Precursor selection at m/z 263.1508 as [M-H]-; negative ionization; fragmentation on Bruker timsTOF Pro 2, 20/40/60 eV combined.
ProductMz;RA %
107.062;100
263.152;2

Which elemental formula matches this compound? C13H20N4O2. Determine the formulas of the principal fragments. 107.062 C6H7N2-. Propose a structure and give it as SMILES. N(CCN1CCOCC1)C(=O)Nc1ccncc1C.
